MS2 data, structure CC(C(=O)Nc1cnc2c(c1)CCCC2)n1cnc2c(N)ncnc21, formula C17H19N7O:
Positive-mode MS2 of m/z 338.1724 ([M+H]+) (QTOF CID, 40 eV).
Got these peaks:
above 30% of base peak: 162.078 [C7H8N5+]; 175.123 [C11H15N2+]. 5-30%: 136.062 [C5H6N5+]; 149.108 [C9H13N2+]; 338.174 [C17H20N7O+]. below 5%: 145.051 [C7H5N4+]; 203.119 [C12H15N2O+]; 135.067.
